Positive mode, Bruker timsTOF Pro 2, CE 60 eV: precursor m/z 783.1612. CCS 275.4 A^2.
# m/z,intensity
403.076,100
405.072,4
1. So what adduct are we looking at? [2M+Na]+
2. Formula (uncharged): C17H20N2O4S2
3. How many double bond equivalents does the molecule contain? 9
